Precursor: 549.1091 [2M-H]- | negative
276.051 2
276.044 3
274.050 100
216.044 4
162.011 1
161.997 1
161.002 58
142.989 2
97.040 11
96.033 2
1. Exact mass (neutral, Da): 275.0576
2. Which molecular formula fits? C9H13N3O5S
3. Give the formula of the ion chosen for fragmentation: C18H25N6O10S2-
4. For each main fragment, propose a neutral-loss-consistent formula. 274.050 C9H12N3O5S-; 216.044 C7H10N3O3S-; 161.002 C4H5N2O3S-; 97.040 C4H5N2O-
5. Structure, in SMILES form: C=CCN(CC(=O)O)S(=O)(=O)c1c(N)noc1C
6. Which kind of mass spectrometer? Bruker timsTOF Pro 2
7. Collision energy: stepped 20/40/60 eV
8. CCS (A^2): 214.5
